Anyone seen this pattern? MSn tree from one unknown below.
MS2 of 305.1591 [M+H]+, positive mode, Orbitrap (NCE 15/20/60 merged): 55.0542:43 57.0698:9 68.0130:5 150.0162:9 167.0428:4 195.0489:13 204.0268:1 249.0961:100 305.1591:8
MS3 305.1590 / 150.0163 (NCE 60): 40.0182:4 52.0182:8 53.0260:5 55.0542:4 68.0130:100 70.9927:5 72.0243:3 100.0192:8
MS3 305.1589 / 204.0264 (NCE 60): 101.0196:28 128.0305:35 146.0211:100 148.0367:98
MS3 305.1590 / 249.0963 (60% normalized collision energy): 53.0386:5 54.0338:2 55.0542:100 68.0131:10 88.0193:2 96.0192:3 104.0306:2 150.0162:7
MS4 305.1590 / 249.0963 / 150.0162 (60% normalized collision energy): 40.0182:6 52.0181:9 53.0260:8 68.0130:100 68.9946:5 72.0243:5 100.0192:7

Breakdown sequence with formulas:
C13H20F3N4O+, minus C8H17N3 gives C5H3F3NO+
C13H20F3N4O+, minus C4H8 gives C9H12F3N4O+, minus C4H9N3 gives C5H3F3NO+
formula	C13H19F3N4O
smiles	CC(C)(C)n1cc(C(=O)N(CC(F)(F)F)C2CCC2)nn1
